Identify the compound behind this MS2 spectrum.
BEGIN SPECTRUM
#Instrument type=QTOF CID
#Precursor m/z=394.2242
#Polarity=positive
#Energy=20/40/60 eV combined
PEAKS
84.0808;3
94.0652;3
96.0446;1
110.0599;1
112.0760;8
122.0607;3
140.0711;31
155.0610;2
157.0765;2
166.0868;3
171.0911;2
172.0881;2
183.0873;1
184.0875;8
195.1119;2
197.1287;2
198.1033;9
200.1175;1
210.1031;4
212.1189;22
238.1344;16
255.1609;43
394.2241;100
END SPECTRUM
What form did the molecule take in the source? [M+H]+. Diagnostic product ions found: 84.0808 = tetrahydropyridinium (piperidine type). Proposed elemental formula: C22H27N5O2. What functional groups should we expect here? amide, lactam, aniline nitrogen, benzene ring. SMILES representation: CN1CCC(C(=O)N2CCCN(c3ccc(-c4ccccc4)nn3)CC2)CC1=O. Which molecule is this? 1-methyl-4-[4-(6-phenylpyridazin-3-yl)-1,4-diazepane-1-carbonyl]piperidin-2-one.
